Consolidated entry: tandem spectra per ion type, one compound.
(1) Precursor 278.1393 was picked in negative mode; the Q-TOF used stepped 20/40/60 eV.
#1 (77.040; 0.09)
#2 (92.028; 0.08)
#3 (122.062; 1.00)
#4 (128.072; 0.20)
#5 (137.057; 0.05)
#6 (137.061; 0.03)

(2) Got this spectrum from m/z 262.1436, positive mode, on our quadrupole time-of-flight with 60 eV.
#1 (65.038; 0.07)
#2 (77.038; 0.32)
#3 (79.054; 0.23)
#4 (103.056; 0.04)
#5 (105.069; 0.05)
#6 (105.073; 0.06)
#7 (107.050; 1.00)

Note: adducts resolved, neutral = 279.1466 from 278.1393 as [M-H]-; 279.1469 from 262.1436 as [M+H-H2O]+.
FORMULA: C15H21NO4
FRAGMENTS: from the [M+H-H2O]+ precursor, 107.050 C7H7O+, 105.069 C8H9+, 79.054 C6H7+, 77.038 C6H5+, 65.038 C5H5+
NAME: 2-cyclopropyl-2-hydroxy-N-{[4-(2-hydroxyethoxy)phenyl]methyl}propanamide
SMILES: CC(O)(C(=O)NCc1ccc(OCCO)cc1)C1CC1
